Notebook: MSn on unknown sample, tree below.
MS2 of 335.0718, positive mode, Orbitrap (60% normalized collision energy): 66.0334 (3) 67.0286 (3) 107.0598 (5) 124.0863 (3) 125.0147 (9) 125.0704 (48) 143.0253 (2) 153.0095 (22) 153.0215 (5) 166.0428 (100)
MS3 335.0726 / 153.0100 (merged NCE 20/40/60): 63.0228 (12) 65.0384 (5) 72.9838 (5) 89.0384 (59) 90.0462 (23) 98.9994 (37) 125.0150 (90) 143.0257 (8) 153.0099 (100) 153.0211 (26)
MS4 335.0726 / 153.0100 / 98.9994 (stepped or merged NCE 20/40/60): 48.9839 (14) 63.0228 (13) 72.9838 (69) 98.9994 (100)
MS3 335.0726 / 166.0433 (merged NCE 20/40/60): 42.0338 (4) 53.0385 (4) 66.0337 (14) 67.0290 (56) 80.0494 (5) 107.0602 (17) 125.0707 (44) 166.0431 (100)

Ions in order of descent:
C15H16ClN4OS+, minus C7H10N4S gives C8H6ClO+, minus C3H2O gives C5H4Cl+
C15H16ClN4OS+, minus C8H8ClNO gives C7H8N3S+
ADDUCT: [M+H]+
FORMULA: C15H15ClN4OS
SMILES: Cc1ccc(C(=O)NC(=S)Nc2nc(C)cc(C)n2)c(Cl)c1
NAME: 2-chloro-N-[(4,6-dimethylpyrimidin-2-yl)carbamothioyl]-4-methylbenzamide
